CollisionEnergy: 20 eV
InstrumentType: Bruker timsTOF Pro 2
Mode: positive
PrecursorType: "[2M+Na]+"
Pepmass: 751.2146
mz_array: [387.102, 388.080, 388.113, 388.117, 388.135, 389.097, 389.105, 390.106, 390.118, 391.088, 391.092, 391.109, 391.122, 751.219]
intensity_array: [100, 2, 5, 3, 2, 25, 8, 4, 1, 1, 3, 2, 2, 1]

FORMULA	C17H21ClN4OS
FRAGMENTS	387.102 C17H21ClN4NaOS+
RDBE	9
